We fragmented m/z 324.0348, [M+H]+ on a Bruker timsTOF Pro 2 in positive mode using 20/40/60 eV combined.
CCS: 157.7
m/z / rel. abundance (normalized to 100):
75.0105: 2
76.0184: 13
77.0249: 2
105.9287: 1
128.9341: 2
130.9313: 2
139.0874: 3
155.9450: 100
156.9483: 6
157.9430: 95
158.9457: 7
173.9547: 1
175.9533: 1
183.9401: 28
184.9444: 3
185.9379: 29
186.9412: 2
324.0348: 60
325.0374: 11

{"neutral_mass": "323.0269", "precursor_ion": "C13H15BrN3O2+", "fragments": "183.9401 C6H3BrNO+, 155.9450 C5H3BrN+, 76.0184 C5H2N+", "formula": "C13H14BrN3O2", "rdbe": "8", "groups": "amide, lactam, pyridine, piperazine, aryl bromide", "smiles": "O=C(c1ccc(Br)cn1)N1CCN2C(=O)CCC2C1", "name": "2-(5-bromopyridine-2-carbonyl)-octahydropyrrolo[1,2-a]pyrazin-6-one"}
